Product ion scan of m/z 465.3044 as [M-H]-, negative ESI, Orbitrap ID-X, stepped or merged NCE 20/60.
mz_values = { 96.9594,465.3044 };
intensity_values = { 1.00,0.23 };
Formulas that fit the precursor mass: C27H46O4S (0.0 ppm), C25H48F2OS2 (+0.5 ppm), C28H39FN4O (+1.9 ppm), C24H44F2O6 (+2.3 ppm); 30 CHNOPSFCl formulas within 5 ppm. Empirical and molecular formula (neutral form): C27H46O4S. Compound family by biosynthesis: Terpenoids / Steroids. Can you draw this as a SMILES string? C(C)(C)CCCC(C)C1CCC2C3CC=C4CC(OS(=O)(=O)O)CCC4(C)C3CCC12C. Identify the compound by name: Cholesterol sulfate. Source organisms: Homo sapiens.
